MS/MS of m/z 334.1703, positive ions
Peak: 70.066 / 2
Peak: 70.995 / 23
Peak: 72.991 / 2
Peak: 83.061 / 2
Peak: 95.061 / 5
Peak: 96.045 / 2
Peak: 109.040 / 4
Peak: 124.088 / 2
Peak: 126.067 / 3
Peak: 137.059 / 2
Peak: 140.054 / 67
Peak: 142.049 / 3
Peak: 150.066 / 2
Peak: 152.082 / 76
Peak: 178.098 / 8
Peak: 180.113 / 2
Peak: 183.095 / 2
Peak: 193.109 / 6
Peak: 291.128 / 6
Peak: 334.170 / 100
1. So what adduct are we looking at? [M+H]+
2. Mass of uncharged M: 333.1623
3. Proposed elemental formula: C16H23N5OS
4. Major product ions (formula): 178.098 C9H12N3O+; 152.082 C7H10N3O+; 140.054 C7H10NS+
5. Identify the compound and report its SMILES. COc1ccnc(N2CCN(Cc3csc(C(C)C)n3)CC2)n1
6. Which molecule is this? 4-methoxy-2-(4-{[2-(propan-2-yl)-1,3-thiazol-4-yl]methyl}piperazin-1-yl)pyrimidine
7. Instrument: Bruker timsTOF Pro 2
8. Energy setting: stepped 20/40/60 eV
9. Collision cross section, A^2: 184.0
